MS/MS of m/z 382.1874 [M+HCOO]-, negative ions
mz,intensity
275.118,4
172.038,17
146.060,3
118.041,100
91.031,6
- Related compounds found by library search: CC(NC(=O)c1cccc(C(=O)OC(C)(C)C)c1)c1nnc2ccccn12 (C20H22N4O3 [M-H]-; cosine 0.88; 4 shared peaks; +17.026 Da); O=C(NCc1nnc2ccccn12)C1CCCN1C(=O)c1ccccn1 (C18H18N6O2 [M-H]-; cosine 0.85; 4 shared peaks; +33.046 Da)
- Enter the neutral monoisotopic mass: 337.1903
- Formulas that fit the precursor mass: C14H23F4N5 (+0.7 ppm), C16H29F2NO2S (+1.5 ppm), C19H23N5O (-3.2 ppm), C11H25ClFN9 (-4.0 ppm), C17H28N3O2P (-8.1 ppm); 23 CHNOPSFCl formulas within 10 ppm
- Formula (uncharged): C19H23N5O
- Assigned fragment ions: 146.060 C9H8NO-, 118.041 C6H4N3-
- Putative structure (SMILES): Cc1ccc(CNC(=O)NC(c2nnc3ccccn23)C(C)C)cc1
- Instrument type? Bruker timsTOF Pro 2
- Energy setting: 40 eV
- Collision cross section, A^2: 194.8
